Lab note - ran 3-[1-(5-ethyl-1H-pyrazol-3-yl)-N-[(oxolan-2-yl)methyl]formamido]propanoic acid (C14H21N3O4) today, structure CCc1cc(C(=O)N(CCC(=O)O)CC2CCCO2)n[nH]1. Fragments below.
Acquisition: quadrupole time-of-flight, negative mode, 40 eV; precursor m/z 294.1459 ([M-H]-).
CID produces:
80.038 3 C4H4N2-
95.061 100 C5H7N2-
138.067 25 C6H8N3O-
222.125 74 C11H16N3O2-
